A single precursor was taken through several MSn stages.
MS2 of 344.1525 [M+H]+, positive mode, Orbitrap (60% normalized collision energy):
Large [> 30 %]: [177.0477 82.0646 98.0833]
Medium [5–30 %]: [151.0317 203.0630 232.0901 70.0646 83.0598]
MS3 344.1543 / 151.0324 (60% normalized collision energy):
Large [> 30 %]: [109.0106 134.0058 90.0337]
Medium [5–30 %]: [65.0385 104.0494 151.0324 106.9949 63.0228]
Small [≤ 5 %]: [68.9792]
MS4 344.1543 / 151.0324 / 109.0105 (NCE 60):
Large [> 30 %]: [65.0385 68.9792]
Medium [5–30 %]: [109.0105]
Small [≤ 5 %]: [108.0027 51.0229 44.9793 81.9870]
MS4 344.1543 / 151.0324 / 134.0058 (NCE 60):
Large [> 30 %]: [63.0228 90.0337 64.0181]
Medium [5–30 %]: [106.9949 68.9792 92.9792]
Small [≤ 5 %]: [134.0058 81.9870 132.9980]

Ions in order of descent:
C17H22N5OS+, minus C10H15N3O gives C7H7N2S+, minus CH2N2 gives C6H5S+
C17H22N5OS+, minus C10H15N3O gives C7H7N2S+, minus H3N gives C7H4NS+
Q: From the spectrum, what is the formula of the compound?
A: C17H21N5OS
Q: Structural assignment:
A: CC(C)c1noc(CN2CCN(c3nsc4ccccc34)CC2)n1
